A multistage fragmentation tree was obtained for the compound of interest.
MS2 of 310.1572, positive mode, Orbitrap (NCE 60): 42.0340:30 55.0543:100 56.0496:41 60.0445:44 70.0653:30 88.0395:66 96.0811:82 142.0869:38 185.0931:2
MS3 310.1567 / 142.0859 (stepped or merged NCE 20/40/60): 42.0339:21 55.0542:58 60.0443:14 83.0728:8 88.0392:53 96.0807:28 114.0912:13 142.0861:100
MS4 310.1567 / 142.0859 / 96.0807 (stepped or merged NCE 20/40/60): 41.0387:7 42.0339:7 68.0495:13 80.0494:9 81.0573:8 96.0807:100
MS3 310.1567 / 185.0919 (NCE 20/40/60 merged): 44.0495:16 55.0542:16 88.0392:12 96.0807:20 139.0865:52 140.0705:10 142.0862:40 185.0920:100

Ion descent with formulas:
C15H21FN3O3+, minus C8H9FN2O gives C7H12NO2+, minus CH2O2 gives C6H10N+
C15H21FN3O3+, minus C7H8FN gives C8H13N2O3+
adduct: [M+H]+
formula: C15H20FN3O3
smiles: Cc1cc(F)cc(NC(=O)NC2CCN(CC(=O)O)CC2)c1
